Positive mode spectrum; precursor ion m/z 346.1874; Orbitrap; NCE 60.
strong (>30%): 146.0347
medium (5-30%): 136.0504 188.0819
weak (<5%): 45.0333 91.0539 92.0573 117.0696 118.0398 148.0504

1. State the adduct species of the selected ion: [M+H]+
2. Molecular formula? C17H23N5O3
3. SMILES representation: C1CN(C(=O)c2cnc3c(cnn3C(C)C)c2)CCN1C(=O)COC
